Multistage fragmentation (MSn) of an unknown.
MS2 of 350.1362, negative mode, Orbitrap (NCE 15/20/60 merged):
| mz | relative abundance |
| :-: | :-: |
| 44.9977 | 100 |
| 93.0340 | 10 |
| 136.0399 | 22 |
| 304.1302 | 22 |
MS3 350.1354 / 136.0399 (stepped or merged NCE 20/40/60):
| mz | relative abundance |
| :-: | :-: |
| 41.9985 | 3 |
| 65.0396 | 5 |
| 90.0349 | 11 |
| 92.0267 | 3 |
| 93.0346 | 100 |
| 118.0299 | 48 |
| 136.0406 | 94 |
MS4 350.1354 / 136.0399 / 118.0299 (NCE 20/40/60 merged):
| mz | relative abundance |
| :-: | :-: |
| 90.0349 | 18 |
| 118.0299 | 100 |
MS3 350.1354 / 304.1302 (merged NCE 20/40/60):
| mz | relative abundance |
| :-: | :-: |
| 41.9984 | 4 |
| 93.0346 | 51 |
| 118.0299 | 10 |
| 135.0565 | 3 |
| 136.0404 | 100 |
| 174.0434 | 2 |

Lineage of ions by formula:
C16H20N3O6-, minus C9H14N2O4 gives C7H6NO2-, minus H2O gives C7H4NO-
C16H20N3O6-, minus CH2O2 gives C15H18N3O4-
{"adduct": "[M+HCOO]-", "formula": "C15H19N3O4", "smiles": "CC1CCNC(=O)C1NC(=O)COc1ccc(C(N)=O)cc1"}
